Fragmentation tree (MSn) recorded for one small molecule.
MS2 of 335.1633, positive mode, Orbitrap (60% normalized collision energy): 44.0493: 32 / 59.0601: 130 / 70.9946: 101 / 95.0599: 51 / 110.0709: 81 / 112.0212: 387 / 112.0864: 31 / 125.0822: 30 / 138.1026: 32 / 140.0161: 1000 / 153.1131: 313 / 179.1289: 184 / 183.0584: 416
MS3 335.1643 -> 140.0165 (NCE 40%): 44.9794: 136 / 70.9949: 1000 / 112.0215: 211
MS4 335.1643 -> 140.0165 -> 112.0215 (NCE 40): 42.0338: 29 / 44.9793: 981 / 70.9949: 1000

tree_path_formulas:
C15H23N6OS+ -(C9H17N5)-> C6H6NOS+ -(CO)-> C5H6NS+
{"adduct": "[M+H]+", "formula": "C15H22N6OS", "smiles": "CCNc1cc(NCCNC(=O)c2sc(C)nc2C)nc(C)n1"}
